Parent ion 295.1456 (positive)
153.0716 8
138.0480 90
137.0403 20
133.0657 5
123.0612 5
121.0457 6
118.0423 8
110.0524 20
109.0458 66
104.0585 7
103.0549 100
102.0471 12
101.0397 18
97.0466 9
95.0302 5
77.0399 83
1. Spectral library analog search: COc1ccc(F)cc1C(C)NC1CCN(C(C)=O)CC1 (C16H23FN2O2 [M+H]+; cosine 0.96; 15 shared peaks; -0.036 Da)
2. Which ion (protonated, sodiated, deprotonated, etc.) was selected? [M+H]+
3. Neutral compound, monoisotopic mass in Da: 294.1380
4. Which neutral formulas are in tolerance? C15H19FN2O3 (+1.2 ppm), C13H21F3N2S (+1.9 ppm), C8H22N8S2 (-8.7 ppm), C13H18F4N2O (+9.5 ppm); 25 CHNOPSFCl formulas within 10 ppm
5. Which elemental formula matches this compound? C15H19FN2O3
6. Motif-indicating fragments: 109.0458 = fluorobenzyl
7. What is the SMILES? COc1ccc(F)cc1C(C)NC(=O)C1CC(=O)N(C)C1
8. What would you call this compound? N-[1-(5-fluoro-2-methoxyphenyl)ethyl]-1-methyl-5-oxopyrrolidine-3-carboxamide
9. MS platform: Bruker timsTOF Pro 2
10. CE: 60 eV
11. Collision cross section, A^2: 173.5
